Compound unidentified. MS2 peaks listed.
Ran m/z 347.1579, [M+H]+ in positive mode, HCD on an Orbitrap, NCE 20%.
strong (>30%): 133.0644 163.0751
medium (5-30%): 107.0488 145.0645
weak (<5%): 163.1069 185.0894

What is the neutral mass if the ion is [M+H]+? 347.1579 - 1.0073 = 346.1506 Da.
Taking C16H21F3N2O3 from the 32 candidates at 5 ppm (+0.6 ppm error, RDBE 6).
Fragment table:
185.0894 C6H12F3N2O+, loss of C10H10O2
163.0751 C10H11O2+, loss of C6H11F3N2O
145.0645 C10H9O+, loss of C6H13F3N2O2
133.0644 C9H9O+, loss of C7H13F3N2O2
107.0488 C7H7O+, loss of C9H15F3N2O2
Our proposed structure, CC(C)C(NC(=O)NC1c2ccccc2OCC1CO)C(F)(F)F, matches the formula C16H21F3N2O3.
